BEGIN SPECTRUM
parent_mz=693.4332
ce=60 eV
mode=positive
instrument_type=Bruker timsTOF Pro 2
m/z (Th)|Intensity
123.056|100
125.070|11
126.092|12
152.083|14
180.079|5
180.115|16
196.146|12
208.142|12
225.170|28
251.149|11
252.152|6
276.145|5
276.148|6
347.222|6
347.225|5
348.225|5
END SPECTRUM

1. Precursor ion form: [2M+H]+
2. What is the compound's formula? C17H26N6O2
3. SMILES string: CCN1CCOC(CNC(=O)CCc2c[nH]cn2)C1c1ccnn1C
